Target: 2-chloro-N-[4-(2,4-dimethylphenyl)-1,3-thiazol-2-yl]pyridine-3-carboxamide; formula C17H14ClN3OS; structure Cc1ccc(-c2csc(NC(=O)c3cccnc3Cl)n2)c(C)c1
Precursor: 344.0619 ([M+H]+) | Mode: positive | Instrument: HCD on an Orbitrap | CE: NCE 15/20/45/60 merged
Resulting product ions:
111.995 [5.3]
129.070 [2.6]
130.005 [11.2]
130.077 [5.2]
139.990 [68.6]
308.085 [2.2]
326.051 [4.2]
344.061 [100.0]
